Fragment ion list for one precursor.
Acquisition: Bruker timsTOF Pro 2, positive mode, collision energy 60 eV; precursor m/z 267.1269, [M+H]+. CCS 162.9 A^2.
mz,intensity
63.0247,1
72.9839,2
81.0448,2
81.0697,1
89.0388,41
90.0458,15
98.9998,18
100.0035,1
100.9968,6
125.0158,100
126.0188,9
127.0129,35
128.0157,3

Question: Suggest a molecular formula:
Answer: C14H19ClN2O
Question: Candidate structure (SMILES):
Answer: NC(=O)C1(NCc2ccc(Cl)cc2)CCCCC1
